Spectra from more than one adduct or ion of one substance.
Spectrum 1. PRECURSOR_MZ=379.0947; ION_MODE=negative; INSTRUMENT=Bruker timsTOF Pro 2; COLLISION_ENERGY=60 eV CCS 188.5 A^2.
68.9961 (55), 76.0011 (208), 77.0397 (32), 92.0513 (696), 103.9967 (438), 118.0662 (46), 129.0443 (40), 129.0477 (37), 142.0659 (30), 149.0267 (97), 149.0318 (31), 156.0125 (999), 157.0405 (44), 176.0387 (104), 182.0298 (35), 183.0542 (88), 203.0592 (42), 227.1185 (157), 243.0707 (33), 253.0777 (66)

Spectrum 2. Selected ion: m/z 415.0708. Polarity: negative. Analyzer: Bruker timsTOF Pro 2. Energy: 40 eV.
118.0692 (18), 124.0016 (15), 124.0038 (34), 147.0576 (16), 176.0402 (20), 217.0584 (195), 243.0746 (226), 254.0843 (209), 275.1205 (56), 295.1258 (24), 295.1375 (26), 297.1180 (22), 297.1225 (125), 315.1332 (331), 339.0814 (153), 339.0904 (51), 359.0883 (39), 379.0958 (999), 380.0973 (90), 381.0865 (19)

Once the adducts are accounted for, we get 380.1020 from 379.0947 as [M-H]-, 380.1014 from 415.0708 as [M+Cl]-.
formula	C15H19F3N2O4S
fragments	from the [M-H]- precursor, 176.0387 C6H10NO3S-; 156.0125 C6H6NO2S-; 118.0662 C8H8N-; 76.0011 C2F2N-; 68.9961 CF3-
smiles	O=C(NCC(F)(F)F)c1ccc(S(=O)(=O)NC2CCC(O)CC2)cc1
